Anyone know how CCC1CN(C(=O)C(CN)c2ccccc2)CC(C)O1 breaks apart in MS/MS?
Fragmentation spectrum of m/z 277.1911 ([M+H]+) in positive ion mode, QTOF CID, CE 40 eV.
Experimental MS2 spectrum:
peakList <- data.frame(mzs = c(70.066, 84.045, 88.076, 91.055, 103.056, 105.071, 112.113, 117.070, 119.051, 120.082, 128.108, 130.065, 130.124, 131.050, 156.103, 160.113, 174.129, 230.155, 232.170, 260.166),
  intensities = c(57, 209, 135, 780, 126, 161, 1000, 36, 107, 209, 56, 56, 995, 37, 58, 37, 46, 39, 198, 51),
  label = c("C4H8N+", "C4H6NO+", "C4H10NO+", "C7H7+", "C8H7+", "C8H9+", "C7H14N+", "C9H9+", "C8H7O+", "C8H10N+", "C7H14NO+", "C9H8N+", "C7H16NO+", "C9H7O+", "C8H14NO2+", "C11H14N+", "C12H16N+", "C15H20NO+", "C15H22NO+", "C16H22NO2+"))
CCS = 246.3
